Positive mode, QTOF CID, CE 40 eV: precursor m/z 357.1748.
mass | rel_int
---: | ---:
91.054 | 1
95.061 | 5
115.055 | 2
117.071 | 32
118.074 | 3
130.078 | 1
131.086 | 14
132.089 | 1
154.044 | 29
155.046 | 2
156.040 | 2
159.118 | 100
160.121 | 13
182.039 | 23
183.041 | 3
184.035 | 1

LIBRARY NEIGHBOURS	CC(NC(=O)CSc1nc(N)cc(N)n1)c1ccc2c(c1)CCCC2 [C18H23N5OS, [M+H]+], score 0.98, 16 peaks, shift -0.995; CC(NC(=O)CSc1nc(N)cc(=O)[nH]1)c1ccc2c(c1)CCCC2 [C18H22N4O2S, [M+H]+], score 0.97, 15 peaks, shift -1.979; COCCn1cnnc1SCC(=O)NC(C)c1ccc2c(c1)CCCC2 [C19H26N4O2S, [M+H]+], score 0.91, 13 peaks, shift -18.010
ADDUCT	[M+H]+
FORMULA	C19H24N4OS
FRAGMENTS	159.118 C12H15+; 154.044 C6H8N3S+; 117.071 C9H9+
SMILES	c1c(C(C)NC(=O)CSc2nc(C)cc(N)n2)ccc2c1CCCC2
